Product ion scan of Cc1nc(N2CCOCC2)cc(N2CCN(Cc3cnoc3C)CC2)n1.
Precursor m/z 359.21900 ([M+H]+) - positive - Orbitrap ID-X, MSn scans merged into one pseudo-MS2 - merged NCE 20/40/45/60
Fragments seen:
HIGH (over 30%): 221.13982 [C11H17N4O+] 264.18189 [C13H22N5O+] 359.21888 [C18H27N6O2+]
MID (5 to 30%): 54.03373 [C3H4N+] 88.07570 [C4H10NO+] 93.04476 [C5H5N2+] 96.04429 [C5H6NO+] 137.07099 [C7H9N2O+] 180.11329 [C9H14N3O+] 195.12408 [C9H15N4O+] 207.12405 [C10H15N4O+] 247.15534 [C13H19N4O+]
LOW (up to 5%): 43.01785 [C2H3O+] 44.04953 [C2H6N+] 67.02906 [C3H3N2+] 177.11355 [C9H13N4+]
